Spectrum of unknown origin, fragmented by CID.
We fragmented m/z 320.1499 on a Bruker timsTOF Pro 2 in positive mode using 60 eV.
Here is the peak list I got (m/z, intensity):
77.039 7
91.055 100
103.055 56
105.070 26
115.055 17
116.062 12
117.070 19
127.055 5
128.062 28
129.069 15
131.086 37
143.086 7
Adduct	[M+H]+
Formula	C17H21NO5
Smiles	O=C(O)C1CN(C(=O)C2(c3ccccc3)CCOCC2)CCO1
